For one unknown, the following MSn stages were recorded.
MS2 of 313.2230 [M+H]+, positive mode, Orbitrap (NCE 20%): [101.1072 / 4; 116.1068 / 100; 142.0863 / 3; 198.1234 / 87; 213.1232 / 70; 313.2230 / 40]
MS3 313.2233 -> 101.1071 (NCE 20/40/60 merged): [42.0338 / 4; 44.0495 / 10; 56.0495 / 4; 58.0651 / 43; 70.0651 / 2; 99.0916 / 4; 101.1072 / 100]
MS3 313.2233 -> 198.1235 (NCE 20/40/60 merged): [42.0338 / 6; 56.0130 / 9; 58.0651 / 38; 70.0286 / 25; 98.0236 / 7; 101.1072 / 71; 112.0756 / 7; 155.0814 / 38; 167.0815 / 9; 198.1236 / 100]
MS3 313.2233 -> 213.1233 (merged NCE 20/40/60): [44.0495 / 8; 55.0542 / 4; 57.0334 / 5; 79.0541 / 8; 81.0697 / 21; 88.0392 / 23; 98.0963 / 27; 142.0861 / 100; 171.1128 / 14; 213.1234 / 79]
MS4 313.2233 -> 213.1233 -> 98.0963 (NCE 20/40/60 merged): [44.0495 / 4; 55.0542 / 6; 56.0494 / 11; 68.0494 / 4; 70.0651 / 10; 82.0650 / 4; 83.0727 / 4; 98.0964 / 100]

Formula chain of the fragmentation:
C15H29N4O3+ -(C10H16N2O3)-> C5H13N2+
C15H29N4O3+ -(C6H13NO)-> C9H16N3O2+
C15H29N4O3+ -(C5H12N2)-> C10H17N2O3+ -(C4H5NO3)-> C6H12N+
1. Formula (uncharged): C15H28N4O3
2. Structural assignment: CN1CCN(C(=O)CCNC(=O)N2CCCC(CO)C2)CC1
